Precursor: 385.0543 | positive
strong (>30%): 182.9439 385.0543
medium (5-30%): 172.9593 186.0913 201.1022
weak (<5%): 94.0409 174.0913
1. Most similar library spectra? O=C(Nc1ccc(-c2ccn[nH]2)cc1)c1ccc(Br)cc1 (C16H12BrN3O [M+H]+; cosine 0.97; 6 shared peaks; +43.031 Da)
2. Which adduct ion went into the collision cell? [M+H]+
3. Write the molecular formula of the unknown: C19H17BrN2O2
4. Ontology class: Benzene and substituted derivatives
5. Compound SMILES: CN1C(=O)C2(CCN(C(=O)c3cccc(Br)c3)C2)c2ccccc21
6. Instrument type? Orbitrap ID-X
7. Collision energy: merged NCE 20/30/60
